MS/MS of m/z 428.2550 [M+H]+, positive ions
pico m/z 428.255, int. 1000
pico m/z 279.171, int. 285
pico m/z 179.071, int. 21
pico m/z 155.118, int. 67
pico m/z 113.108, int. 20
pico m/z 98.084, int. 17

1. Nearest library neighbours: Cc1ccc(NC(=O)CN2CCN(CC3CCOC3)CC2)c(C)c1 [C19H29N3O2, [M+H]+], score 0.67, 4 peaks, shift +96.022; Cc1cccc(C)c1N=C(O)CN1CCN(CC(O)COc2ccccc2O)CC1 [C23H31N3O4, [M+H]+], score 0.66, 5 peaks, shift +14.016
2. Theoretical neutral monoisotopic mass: 427.2471
3. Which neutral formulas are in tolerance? C24H33N3O4 (+1.4 ppm), C25H29N7 (-1.7 ppm), C19H33F4N3O3 (+4.5 ppm); 35 CHNOPSFCl formulas within 5 ppm
4. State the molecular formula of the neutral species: C24H33N3O4
5. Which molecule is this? ranolazine
6. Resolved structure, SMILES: COc1ccccc1OCC(O)CN1CCN(CC(=O)Nc2c(C)cccc2C)CC1
7. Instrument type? Orbitrap ID-X
8. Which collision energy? NCE 20%
